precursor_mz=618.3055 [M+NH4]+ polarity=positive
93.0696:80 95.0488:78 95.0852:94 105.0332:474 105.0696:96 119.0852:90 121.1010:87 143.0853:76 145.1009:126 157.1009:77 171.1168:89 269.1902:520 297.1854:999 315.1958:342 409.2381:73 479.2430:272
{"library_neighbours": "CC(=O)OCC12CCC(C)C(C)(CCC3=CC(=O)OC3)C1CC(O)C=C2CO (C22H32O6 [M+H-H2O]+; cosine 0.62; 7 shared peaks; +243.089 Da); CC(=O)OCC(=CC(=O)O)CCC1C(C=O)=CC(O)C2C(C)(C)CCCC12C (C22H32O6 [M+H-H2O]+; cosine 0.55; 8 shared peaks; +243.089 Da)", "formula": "C36H40O8", "fragments": "479.2430 C29H35O6+, 315.1958 C20H27O3+, 297.1854 C20H25O2+, 105.0696 C8H9+, 105.0332 C7H5O+", "groups": "ester, ketone, benzene ring", "smiles": "CC(=O)OC12CC(C)C(OC(=O)c3ccccc3)C1C=C(C)C(OC(=O)c1ccccc1)CC(=O)C(C)(C)C=CC(C)C2=O", "instrument": "Orbitrap ID-X", "collision_energy": "stepped or merged NCE 15/20/60"}
